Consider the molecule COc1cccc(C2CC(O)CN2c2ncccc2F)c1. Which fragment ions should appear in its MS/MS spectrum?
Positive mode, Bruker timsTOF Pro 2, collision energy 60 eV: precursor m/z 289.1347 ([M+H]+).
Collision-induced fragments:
M [5-30%]: m/z 76.0186 [C5H2N+],98.0404 [C5H5FN+]
S [above 30% of base peak]: m/z 96.0247 [C5H3FN+],115.0546 [C9H7+],116.0621 [C9H8+],127.0545 [C10H7+],137.0514 [C7H6FN2+],144.0572 [C10H8O+]
